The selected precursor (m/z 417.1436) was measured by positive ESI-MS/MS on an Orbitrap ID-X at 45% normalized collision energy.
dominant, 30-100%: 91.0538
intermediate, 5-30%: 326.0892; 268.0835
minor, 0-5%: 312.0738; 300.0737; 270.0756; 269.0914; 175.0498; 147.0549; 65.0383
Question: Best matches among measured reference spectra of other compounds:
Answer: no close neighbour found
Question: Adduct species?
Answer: [M+H]+
Question: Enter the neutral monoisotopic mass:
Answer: 416.1372
Question: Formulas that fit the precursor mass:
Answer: C18H29N2O3PS2 (+1.4 ppm), C11H25ClN8O5S (+1.5 ppm), C24H20N2O5 (-2.2 ppm); 98 CHNOPSFCl formulas within 5 ppm
Question: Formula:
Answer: C24H20N2O5
Question: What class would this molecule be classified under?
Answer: Organoheterocyclic compounds > Azoles > Pyrazoles
Question: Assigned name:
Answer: methyl 4-({3-[4-(benzyloxy)-2-hydroxyphenyl]-1H-pyrazol-4-yl}oxy)benzoate
Question: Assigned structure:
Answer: COC(=O)c1ccc(Oc2cn[nH]c2-c2ccc(OCc3ccccc3)cc2O)cc1
